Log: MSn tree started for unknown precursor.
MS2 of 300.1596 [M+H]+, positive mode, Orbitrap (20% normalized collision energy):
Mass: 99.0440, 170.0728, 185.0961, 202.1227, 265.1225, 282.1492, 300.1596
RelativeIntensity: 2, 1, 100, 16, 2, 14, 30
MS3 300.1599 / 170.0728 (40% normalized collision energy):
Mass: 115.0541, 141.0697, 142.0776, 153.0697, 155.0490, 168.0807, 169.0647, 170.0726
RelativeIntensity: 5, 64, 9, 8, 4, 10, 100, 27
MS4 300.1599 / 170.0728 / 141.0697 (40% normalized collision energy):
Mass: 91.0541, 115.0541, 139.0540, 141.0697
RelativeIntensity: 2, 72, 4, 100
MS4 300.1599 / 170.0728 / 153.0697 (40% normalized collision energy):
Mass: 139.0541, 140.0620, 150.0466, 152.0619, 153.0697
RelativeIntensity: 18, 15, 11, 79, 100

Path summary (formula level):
C18H22NO3+, minus C6H12NO2 gives C12H10O+, minus CHO gives C11H9+
C18H22NO3+, minus C6H12NO2 gives C12H10O+, minus HO gives C12H9+
Question: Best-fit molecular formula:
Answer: C18H21NO3
Question: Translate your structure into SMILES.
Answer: COc1ccc2ccccc2c1CCNC(=O)C1CC(O)C1
